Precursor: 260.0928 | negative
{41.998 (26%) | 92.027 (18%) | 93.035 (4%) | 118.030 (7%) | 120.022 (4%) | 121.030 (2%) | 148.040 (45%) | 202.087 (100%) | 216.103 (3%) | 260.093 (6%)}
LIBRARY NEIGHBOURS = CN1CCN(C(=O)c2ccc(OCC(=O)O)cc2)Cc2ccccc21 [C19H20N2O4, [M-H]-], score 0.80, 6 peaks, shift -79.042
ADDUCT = [M-H]-
FORMULA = C14H15NO4
FRAGMENTS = 202.087 C12H12NO2-; 148.040 C8H6NO2-; 120.022 C7H4O2-; 118.030 C7H4NO-; 93.035 C6H5O-; 92.027 C6H4O-; 41.998 CNO-
SMILES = O=C(O)COc1ccc(C(=O)N2CC=CCC2)cc1
INSTRUMENT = Orbitrap ID-X, MSn scans merged into one pseudo-MS2
COLLISION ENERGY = NCE 15/20/40/60 merged
